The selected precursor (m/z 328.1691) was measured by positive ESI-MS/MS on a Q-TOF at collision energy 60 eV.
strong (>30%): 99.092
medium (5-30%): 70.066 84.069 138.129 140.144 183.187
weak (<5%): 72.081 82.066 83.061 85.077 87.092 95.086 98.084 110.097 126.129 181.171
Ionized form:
[M+H]+
Give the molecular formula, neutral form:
C15H25N3O3S
Write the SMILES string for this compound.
O=S(=O)(Cc1ccon1)N1CCN(CCC2CCCC2)CC1
